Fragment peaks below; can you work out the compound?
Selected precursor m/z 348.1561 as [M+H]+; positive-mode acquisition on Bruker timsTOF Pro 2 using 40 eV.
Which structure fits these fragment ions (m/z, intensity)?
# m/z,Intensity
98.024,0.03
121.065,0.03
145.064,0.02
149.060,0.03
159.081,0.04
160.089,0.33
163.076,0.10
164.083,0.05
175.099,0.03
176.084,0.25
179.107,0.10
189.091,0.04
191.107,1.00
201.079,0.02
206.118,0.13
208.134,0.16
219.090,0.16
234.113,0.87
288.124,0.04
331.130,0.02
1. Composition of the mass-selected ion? C17H22N3O5+
2. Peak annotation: 234.113 C13H16NO3+; 191.107 C12H15O2+; 176.084 C9H10N3O+
3. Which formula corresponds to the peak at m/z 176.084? C9H10N3O+
4. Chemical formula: C17H21N3O5
5. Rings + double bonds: 9
6. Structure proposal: COc1cc2c(cc1OC)CCN(C(=O)CC1NC(=O)NC1=O)CC2
